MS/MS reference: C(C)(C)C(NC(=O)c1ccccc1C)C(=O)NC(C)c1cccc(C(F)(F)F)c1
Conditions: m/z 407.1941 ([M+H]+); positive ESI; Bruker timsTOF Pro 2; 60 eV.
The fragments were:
strong (>30%): 91.055 119.049
weak (<5%): 65.039 133.045
Collision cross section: 276.5
